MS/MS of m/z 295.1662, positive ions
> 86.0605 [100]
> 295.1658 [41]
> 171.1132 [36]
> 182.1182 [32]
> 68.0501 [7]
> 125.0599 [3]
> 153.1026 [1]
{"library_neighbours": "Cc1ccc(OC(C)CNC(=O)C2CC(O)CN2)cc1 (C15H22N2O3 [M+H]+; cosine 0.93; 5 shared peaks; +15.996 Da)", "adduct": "[M+H]+", "formula": "C15H22N2O4", "fragments": "182.1182 C10H16NO2+; 171.1132 C8H15N2O2+; 125.0599 C7H9O2+; 86.0605 C4H8NO+; 68.0501 C4H6N+", "smiles": "O(c1cccc(OC)c1)C(C)CNC(=O)C1CC(O)CN1", "name": "4-hydroxy-N-[2-(3-methoxyphenoxy)propyl]pyrrolidine-2-carboxamide", "instrument": "Bruker timsTOF Pro 2", "collision_energy": "stepped 20/40/60 eV", "ccs": "165.3"}
